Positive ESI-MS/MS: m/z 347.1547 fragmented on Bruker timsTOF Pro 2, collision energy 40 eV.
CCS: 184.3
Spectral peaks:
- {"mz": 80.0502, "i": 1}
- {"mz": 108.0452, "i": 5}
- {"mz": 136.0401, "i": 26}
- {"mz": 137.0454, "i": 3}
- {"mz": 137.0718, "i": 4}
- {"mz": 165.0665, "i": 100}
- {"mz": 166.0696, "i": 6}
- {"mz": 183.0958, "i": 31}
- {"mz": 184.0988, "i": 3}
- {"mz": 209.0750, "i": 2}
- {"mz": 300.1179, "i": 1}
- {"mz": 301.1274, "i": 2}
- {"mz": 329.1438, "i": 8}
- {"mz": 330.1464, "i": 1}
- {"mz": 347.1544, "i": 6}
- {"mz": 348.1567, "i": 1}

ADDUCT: [M+H]+
FORMULA: C17H22N4O2S
SMILES: Cc1nn(C)c(=O)c(C(=O)Nc2nc3c(s2)CCCCCC3)c1C
